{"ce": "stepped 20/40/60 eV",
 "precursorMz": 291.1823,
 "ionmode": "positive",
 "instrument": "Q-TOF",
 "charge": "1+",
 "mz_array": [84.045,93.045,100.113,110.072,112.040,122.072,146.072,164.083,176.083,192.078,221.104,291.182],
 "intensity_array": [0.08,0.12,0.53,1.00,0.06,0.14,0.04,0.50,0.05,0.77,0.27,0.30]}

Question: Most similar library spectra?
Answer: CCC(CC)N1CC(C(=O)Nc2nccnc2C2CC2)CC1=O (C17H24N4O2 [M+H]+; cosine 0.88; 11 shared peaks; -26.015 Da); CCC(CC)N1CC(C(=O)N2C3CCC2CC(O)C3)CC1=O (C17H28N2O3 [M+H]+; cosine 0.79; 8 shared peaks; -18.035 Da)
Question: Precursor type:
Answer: [M+H]+
Question: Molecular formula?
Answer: C15H22N4O2
Question: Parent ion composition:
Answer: C15H23N4O2+
Question: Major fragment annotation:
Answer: 221.104 C10H13N4O2+; 192.078 C9H10N3O2+; 164.083 C8H10N3O+; 110.072 C5H8N3+; 100.113 C6H14N+
Question: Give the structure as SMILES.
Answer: CCC(CC)N1CC(C(=O)Nc2nccc(C)n2)CC1=O
